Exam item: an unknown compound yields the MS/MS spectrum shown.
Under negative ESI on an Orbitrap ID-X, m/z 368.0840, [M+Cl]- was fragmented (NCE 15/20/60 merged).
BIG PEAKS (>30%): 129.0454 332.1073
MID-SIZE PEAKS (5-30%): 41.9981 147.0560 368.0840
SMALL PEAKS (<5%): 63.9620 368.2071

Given [M+Cl]-, one obtains M = 368.0840 - 34.9694 = 333.1146 Da.
Elemental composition C16H19N3O3S (-0.3 ppm, RDBE 9), picked from 34 formulas within 5 ppm.
Interpreting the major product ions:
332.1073 C16H18N3O3S-, loss of hydrogen chloride (ClH)
129.0454 C8H5N2-, loss of C8H14ClNO3S
63.9620 O2S-, loss of C16H19ClN3O
41.9981 CNO-, loss of C15H19ClN2O2S; cyanate
For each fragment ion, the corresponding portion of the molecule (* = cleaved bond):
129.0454 *c1ccnc2ccncc12
Confirmed: CC1(C)CC(NC(=O)c2ccnc3ccncc23)CCS1(=O)=O (C16H19N3O3S).
